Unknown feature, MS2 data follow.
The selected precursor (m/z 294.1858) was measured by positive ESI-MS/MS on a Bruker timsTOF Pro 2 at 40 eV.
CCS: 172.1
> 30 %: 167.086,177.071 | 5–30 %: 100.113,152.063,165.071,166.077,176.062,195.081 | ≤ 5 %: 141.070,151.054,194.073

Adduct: [M+H-H2O]+
What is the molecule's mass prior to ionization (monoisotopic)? 311.1885
Precursor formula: C20H24NO+
Annotate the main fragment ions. 177.071 C14H9+, 167.086 C13H11+, 152.063 C12H8+
Which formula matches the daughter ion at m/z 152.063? C12H8+
m/z 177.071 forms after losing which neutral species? C6H15NO
Proposed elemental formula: C20H25NO2
What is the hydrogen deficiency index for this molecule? 9
Which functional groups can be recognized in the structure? amide, alcohol, benzene ring
Compound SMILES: CCN(CC(C)(C)O)C(=O)C1CC1c1cccc2ccccc12
